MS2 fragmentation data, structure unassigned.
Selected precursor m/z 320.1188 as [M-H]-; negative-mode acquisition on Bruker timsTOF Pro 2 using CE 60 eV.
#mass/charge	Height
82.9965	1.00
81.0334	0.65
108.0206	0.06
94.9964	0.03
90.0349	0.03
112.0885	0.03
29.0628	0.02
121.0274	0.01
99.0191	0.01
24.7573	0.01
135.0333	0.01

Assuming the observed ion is [M-H]-, M is 320.1188 + 1.0073 = 321.1261 Da.
Mass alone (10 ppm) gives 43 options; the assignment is C14H19N5O2S, error +0.4 ppm, RDBE 8.
Fragment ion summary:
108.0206 C4H2N3O-, loss of C10H16N2OS
94.9964 C5H3S-, loss of C9H15N5O2
82.9965 C4H3S-, loss of C10H15N5O2
Fragmentation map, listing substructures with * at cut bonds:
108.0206 *C(=O)Nc1ccn(*)n1
82.9965 *c1cccs1
Output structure CN(C)CCn1ccc(NC(=O)CNC(=O)c2cccs2)n1, formula C14H19N5O2S.
